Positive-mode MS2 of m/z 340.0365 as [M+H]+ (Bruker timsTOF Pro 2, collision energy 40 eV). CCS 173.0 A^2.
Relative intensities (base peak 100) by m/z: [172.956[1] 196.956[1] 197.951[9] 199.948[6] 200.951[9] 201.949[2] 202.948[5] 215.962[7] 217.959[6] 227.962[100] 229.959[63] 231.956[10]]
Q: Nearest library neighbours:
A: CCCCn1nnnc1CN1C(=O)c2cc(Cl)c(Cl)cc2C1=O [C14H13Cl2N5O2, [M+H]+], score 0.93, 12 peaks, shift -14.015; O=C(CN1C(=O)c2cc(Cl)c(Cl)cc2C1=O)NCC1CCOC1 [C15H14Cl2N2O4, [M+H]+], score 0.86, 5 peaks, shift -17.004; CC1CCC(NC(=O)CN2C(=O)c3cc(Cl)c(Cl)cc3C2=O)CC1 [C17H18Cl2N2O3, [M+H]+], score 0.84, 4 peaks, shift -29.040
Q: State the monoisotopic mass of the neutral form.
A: 339.0290
Q: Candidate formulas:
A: C13H11Cl2N5O2 (+0.7 ppm), C7H11ClF4N5O2P (+5.1 ppm), C13H16Cl2FNO2S (+8.7 ppm); 108 CHNOPSFCl formulas within 10 ppm
Q: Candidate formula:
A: C13H11Cl2N5O2
Q: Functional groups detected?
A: imide; benzene ring; aryl chloride
Q: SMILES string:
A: c12cc(Cl)c(Cl)cc1C(=O)N(Cc1nnnn1CCC)C2=O
